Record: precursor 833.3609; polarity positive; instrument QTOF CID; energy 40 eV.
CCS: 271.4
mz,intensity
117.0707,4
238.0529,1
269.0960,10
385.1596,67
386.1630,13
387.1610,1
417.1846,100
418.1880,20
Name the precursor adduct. [2M+H]+
Calculate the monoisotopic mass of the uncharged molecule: 416.1770
Which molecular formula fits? C22H28N2O4S
Structure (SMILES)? COCC(Cc1ccccc1)N(C)C(=O)c1cccc(S(=O)(=O)N2CCCC2)c1
Putative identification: N-(1-methoxy-3-phenylpropan-2-yl)-N-methyl-3-(pyrrolidine-1-sulfonyl)benzamide
